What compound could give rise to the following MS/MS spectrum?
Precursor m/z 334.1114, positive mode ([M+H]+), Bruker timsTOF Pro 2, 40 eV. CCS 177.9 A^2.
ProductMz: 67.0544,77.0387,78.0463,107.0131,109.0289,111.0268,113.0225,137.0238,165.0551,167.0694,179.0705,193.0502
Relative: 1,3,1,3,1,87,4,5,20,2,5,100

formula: C17H19NO4S
smiles: C(c1sccc1C)N(C)C(=O)c1cc(OC)c2c(c1)OCCO2
